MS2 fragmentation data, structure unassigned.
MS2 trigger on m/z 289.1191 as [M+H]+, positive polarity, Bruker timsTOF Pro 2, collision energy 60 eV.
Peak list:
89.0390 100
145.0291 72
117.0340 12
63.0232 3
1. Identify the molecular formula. C15H16N2O4
2. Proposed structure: O=C(CO)N1CCN(C(=O)c2coc3ccccc23)CC1
3. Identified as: 1-[4-(1-benzofuran-3-carbonyl)piperazin-1-yl]-2-hydroxyethan-1-one
